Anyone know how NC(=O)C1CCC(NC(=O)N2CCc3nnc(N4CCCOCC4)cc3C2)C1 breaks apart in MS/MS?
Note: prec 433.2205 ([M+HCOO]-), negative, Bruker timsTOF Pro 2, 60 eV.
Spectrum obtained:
{"ions": {"110.0615": 20.0, "127.0880": 100.0, "132.0306": 8.8, "133.0675": 6.4, "148.0507": 4.4, "150.0671": 10.1, "175.0983": 24.2, "175.1035": 13.6, "233.1397": 20.6, "259.1148": 4.8}}
CCS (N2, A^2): 206.8
